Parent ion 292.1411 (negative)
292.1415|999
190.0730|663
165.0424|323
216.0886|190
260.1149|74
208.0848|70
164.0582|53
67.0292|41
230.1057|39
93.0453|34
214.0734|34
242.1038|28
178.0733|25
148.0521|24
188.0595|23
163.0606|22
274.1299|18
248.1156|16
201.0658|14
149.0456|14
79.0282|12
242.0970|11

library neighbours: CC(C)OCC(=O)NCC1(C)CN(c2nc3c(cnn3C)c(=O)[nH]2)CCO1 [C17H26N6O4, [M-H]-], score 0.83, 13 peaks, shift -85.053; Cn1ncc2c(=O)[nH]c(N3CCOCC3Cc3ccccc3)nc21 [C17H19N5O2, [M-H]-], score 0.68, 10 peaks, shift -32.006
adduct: [M-H]-
formula: C13H19N5O3
fragments: 260.1149 C12H14N5O2-; 216.0886 C10H10N5O-; 190.0730 C8H8N5O-
smiles: c1nn(C)c2nc(N3CCOCC3CCOC)[nH]c(=O)c12
name: 6-[3-(2-methoxyethyl)morpholin-4-yl]-1-methyl-1H,4H,5H-pyrazolo[3,4-d]pyrimidin-4-one
instrument: Bruker timsTOF Pro 2
collision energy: 20/40/60 eV combined
ccs: 181.8
